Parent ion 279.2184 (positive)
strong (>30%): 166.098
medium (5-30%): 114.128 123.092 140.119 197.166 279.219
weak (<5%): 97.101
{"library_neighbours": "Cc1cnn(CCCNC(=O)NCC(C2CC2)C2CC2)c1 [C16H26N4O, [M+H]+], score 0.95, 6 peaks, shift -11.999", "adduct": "[M+H]+", "formula": "C15H26N4O", "precursor_ion": "C15H27N4O+", "smiles": "CCC1(CNC(=O)NCCCn2cc(C)cn2)CCC1", "instrument": "Bruker timsTOF Pro 2", "collision_energy": "20 eV", "ccs": "173.8"}
